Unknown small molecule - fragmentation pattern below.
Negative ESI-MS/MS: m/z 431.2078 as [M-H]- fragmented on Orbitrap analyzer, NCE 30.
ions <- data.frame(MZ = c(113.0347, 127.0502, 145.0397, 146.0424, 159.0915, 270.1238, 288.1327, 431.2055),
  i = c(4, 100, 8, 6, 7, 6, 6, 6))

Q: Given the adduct [M-H]-, what is the neutral mass? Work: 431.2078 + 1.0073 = 432.2151 Da.
5 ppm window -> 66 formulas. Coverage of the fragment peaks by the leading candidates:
C21H32F3N2O2P -0.6 ppm, 95%
C15H26F2N10O3 -1.5 ppm, 96%
C25H28N4O3 -2.5 ppm, 96%
C16H30FN8O3P -2.7 ppm, 96%
Fragment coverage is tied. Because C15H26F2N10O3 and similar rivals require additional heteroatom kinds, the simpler C25H28N4O3 is chosen (-2.5 ppm; RDBE 14).
Key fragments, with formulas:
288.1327 C15H18N3O3-, loss of C10H9N
270.1238 C15H16N3O2-, loss of C10H11NO
159.0915 C10H11N2-, loss of C15H16N2O3
127.0502 C5H7N2O2-, loss of C20H20N2O
Which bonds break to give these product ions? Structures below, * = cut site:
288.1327 *NC(=O)C(CC)NC(=O)c1cc2cc(OC)ccc2n1C
270.1238 *C(=O)NC(CC)C(=O)NCCc1c[nH]c2ccccc12
159.0915 *NCCc1c[nH]c2ccccc12
127.0502 *NC(=O)C(CC)NC(*)=O
Pretty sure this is CCC(NC(=O)c1cc2cc(OC)ccc2n1C)C(=O)NCCc1c[nH]c2ccccc12 - formula checks out as C25H28N4O3.
